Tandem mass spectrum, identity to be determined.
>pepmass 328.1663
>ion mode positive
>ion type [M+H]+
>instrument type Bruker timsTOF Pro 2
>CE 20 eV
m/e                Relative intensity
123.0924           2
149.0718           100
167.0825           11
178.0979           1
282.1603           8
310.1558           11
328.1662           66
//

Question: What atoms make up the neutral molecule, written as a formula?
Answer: C18H21N3O3
Question: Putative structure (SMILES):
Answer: CC(CNC(=O)c1cnn2c1CCCC2)(C(=O)O)c1ccccc1
